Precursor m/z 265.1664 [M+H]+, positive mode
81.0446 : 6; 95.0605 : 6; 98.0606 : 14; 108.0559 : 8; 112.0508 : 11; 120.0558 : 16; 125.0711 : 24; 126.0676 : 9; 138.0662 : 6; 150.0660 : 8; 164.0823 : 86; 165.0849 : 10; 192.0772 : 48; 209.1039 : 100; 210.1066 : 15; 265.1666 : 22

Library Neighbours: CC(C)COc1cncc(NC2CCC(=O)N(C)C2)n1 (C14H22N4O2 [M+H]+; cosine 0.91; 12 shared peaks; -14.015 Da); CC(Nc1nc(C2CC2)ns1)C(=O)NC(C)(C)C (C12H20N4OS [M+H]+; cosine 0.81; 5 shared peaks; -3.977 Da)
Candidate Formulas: C13H20N4O2 (+1.9 ppm), C10H21FN4O3 (-2.4 ppm), C11H25N2O3P (-4.4 ppm), C8H21ClN8 (+5.1 ppm), C12H24O6 (+6.9 ppm); 7 CHNOPSFCl formulas within 10 ppm
Formula: C13H20N4O2
Fragments: 209.1039 C9H13N4O2+; 192.0772 C9H10N3O2+; 164.0823 C8H10N3O+; 120.0558 C6H6N3+; 98.0606 C5H8NO+
Smiles: CC(C)COc1cncc(NCC2CCC(=O)N2)n1
Instrument: Bruker timsTOF Pro 2
Collision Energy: stepped 20/40/60 eV
Ccs: 166.9
